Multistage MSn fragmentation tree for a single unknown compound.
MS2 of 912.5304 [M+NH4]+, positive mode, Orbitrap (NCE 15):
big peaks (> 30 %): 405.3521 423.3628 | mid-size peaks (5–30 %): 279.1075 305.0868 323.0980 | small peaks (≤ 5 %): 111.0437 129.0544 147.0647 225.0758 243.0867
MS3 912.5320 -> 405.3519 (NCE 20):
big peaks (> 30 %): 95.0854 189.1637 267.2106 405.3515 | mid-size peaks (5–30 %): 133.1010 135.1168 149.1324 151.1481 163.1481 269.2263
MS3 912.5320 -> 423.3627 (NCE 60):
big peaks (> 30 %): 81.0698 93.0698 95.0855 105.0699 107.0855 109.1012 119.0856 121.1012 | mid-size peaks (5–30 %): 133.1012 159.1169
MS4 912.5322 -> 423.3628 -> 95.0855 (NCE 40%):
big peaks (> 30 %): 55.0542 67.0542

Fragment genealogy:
C47H78NO16+ -(C17H33NO16)-> C30H45+
C47H78NO16+ -(C17H31NO15)-> C30H47O+
formula	C47H74O16
class	Prenol lipids / Terpene glycosides
name	challenge-149
smiles	O=C(O)C1OC(OC2CCC3(C)C(CCC4(C)C3C=CC3=C5CC(C)(C)CC(O)C5(C)CCC34C)C2(C)C)C(OC2OCC(O)C(O)C2O)C(OC2OC(C)C(O)C(O)C2O)C1O
